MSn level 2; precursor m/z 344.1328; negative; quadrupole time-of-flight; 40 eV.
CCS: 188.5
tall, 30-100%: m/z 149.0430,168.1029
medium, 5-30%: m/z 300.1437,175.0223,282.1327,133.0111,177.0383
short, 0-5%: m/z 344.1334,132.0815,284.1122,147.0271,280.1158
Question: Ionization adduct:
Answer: [M-H]-
Question: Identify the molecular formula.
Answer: C19H23NO3S
Question: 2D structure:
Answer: C12CCCC1N(C(=O)C1CCSc3ccccc31)CCC2C(=O)O
Question: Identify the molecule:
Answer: 1-(3,4-dihydro-2H-1-benzothiopyran-4-carbonyl)-octahydro-1H-cyclopenta[b]pyridine-4-carboxylic acid
